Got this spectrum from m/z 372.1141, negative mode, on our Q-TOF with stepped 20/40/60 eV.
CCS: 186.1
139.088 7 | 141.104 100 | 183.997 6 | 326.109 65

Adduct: [M+HCOO]-
Formula: C15H19ClFN3O2
Smiles: CC(=O)NC1CCN(C(=O)NCc2ccc(F)c(Cl)c2)CC1
